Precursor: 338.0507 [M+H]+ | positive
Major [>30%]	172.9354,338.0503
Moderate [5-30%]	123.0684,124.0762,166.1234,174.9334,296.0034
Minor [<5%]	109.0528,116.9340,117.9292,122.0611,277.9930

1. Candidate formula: C14H16BrN3O2
2. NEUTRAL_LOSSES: C3H6 (propene) to 296.0034
3. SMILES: Cc1cc(OC(C)C)ccc1NC(=O)c1[nH]ncc1Br
4. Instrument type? Bruker timsTOF Pro 2
5. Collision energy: 20/40/60 eV combined
6. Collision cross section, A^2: 172.6
